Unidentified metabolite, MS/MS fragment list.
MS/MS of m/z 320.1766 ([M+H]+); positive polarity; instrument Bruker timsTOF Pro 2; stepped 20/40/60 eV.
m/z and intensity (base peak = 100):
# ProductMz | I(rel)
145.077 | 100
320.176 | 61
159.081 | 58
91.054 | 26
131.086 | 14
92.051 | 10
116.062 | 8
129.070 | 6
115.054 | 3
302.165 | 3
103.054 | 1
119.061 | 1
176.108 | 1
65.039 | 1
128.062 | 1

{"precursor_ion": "C20H22N3O+", "fragments": "159.081 C11H11O+, 145.077 C9H9N2+, 131.086 C10H11+, 129.070 C10H9+, 116.062 C9H8+, 115.054 C9H7+, 92.051 C6H6N+, 91.054 C7H7+", "diagnostic_ions": "91.054 = benzyl/tropylium", "formula": "C20H21N3O", "groups": "amide; benzene ring; imidazole", "smiles": "O=C(NCCc1nc2ccccc2[nH]1)c1ccc2c(c1)CCCC2"}
